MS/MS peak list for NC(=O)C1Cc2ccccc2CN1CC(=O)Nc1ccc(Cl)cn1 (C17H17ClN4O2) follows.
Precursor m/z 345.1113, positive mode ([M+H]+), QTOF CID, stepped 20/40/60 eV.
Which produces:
peak_mz	abundance
115.055	10
117.070	21
129.022	6
130.066	15
132.081	63
141.022	26
144.081	29
169.017	88
172.076	33
189.103	27
300.090	100
345.113	26
CCS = 178.7
